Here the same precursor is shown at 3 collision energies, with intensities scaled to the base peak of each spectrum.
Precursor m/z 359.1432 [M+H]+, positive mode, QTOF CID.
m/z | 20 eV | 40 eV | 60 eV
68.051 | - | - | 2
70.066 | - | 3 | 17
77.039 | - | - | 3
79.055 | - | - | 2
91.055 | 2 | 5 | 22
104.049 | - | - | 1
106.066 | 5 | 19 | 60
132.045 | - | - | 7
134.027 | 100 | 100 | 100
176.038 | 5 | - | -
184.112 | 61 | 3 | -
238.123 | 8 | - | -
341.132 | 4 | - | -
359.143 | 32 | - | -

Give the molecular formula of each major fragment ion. 184.112 C13H14N+; 134.027 C4H8NO2S+; 106.066 C7H8N+; 91.055 C7H7+; 70.066 C4H8N+
Which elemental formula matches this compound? C19H22N2O3S
Canonical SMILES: O=C(CCN1CCCS1(=O)=O)Nc1ccccc1Cc1ccccc1
